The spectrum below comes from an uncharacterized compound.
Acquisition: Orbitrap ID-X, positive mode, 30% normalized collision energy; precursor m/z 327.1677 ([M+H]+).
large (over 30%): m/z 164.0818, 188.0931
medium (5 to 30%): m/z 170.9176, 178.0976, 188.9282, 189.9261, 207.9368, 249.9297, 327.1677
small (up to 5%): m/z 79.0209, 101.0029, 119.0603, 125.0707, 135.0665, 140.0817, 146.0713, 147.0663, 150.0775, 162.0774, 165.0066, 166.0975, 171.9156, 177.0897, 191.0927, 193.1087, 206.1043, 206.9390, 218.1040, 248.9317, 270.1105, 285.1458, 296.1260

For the [M+H]+ case the neutral comes to 327.1677 - 1.0073 = 326.1604 Da.
A 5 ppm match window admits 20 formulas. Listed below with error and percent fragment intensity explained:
C15H18N8O +0.2 ppm, 72%
C12H19FN8O2 -3.3 ppm, 72%
C14H22N4O5 +4.3 ppm, 50%
C13H23N6O2P -4.9 ppm, 72%
Tie-break: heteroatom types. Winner C15H18N8O (+0.2 ppm, RDBE 11); runner-up C12H19FN8O2 needs more element kinds.
Key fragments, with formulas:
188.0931 C9H10N5+, loss of C6H9N3O
178.0976 C9H12N3O+, loss of C6H7N5
166.0975 C8H12N3O+, loss of C7H7N5
164.0818 C8H10N3O+, loss of C7H9N5
162.0774 C7H8N5+, loss of C8H11N3O
140.0817 C6H10N3O+, loss of C9H9N5
The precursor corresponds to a C15H18N8O species with structure Cc1nnc2ccc(N3CC(N(C)c4nccn(C)c4=O)C3)nn12.
Closely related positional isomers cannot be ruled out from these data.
